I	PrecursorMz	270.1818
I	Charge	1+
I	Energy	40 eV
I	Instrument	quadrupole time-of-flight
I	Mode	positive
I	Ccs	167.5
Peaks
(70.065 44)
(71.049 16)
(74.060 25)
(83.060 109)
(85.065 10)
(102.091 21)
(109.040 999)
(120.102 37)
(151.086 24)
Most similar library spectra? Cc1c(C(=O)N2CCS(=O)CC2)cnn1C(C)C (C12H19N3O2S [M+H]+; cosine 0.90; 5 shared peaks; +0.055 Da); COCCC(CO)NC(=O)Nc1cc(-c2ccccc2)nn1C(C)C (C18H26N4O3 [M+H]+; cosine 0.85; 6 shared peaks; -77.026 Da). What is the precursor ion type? [M+H]+. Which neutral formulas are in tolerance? C13H23N3O3 (+2.2 ppm), C11H25F2N3S (+3.0 ppm), C8H24ClN7O (+5.3 ppm), C11H20FN7 (-7.1 ppm), C13H26ClF2N (+8.7 ppm); 8 CHNOPSFCl formulas within 10 ppm. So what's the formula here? C13H23N3O3. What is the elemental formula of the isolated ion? C13H24N3O3+. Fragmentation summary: 109.040 C5H5N2O+; 83.060 C4H7N2+; 70.065 C4H8N+. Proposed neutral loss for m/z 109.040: C8H19NO2. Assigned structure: COCCC(CO)NC(=O)c1cnn(C(C)C)c1C.
